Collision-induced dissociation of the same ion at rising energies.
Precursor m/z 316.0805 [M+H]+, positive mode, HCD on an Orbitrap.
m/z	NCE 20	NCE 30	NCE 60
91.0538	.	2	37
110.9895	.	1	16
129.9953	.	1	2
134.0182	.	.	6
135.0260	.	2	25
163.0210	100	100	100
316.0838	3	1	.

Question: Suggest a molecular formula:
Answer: C17H14FNO2S
Question: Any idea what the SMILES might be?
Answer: O=C(Cc1ccc(F)cc1)NCc1ccc(-c2cccs2)o1
